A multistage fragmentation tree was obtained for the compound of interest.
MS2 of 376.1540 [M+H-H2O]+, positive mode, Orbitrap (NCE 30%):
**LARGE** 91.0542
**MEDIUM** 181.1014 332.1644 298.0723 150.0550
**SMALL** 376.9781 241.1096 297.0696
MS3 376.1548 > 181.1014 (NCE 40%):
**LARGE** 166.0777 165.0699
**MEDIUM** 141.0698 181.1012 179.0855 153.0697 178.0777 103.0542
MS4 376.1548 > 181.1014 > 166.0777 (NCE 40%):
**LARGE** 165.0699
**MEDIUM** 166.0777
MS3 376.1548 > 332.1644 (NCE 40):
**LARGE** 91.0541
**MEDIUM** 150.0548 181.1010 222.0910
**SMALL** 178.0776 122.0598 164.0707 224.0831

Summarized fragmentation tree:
C23H22NO4+ -(CO2)-> C22H22NO2+
- Identify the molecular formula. C23H23NO5
- What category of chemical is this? Organic acids and derivatives > Carboxylic acids and derivatives > Amino acids, peptides, and analogues
- Molecular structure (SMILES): NC(C(=O)O)C(O)c1ccc(OCc2ccccc2)c(OCc2ccccc2)c1
